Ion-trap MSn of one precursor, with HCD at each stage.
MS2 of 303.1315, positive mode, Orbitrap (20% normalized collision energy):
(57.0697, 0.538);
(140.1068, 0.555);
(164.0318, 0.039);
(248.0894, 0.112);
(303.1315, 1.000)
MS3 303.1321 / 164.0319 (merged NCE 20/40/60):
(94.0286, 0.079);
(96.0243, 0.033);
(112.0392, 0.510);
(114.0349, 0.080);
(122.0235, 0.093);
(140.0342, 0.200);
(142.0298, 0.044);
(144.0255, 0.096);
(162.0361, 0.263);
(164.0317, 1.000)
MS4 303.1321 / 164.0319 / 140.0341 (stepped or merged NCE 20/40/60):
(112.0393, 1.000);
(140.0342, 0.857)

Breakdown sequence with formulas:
C14H18F3N2O2+, minus C8H13NO gives C6H5F3NO+
ADDUCT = [M+H]+
FORMULA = C14H17F3N2O2
SMILES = CC(C)(C)C(=O)N1CC(Oc2ccnc(C(F)(F)F)c2)C1
